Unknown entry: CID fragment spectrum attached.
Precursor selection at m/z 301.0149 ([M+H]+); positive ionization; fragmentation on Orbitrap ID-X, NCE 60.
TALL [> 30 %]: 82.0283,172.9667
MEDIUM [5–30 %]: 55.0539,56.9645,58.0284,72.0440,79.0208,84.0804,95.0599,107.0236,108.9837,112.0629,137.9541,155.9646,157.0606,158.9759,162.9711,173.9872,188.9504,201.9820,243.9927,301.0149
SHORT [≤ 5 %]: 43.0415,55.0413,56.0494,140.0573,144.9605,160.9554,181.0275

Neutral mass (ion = [M+H]+): 301.0149 - 1.0073 = 300.0076 Da.
Of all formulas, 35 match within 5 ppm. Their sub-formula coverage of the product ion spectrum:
C8H11ClFN2O5P -0.6 ppm, 91%
C7H7ClF2N4O5 +1.1 ppm, 85%
C12H10Cl2N2O3 +2.6 ppm, 89%
C11H10ClN2O4P +3.2 ppm, 89%
C10H6ClFN4O4 +4.9 ppm, 78%
Result: C12H10Cl2N2O3 (+2.6 ppm, RDBE 8). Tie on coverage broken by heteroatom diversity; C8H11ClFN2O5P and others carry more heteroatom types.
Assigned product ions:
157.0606 C6H9N2O3+, loss of C6H2Cl2
112.0629 C5H8N2O+, loss of C7H3Cl2O2
108.9837 C6H2Cl+, loss of C6H9ClN2O3
107.0236 C5H3N2O+, loss of C7H8Cl2O2
95.0599 C5H7N2+, loss of C7H4Cl2O3
Proposed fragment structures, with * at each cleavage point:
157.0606 *Oc1cc(=O)n(C)c(=O)n1C
Correct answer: Cn1c(Oc2cccc(Cl)c2Cl)cc(=O)n(C)c1=O with formula C12H10Cl2N2O3
